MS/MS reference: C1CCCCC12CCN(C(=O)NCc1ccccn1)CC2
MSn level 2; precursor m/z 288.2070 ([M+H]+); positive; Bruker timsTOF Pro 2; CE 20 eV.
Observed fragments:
Tall, over 30%: m/z 135.056, 154.160
Medium, 5 to 30%: m/z 92.050, 288.208
Short, up to 5%: m/z 180.138
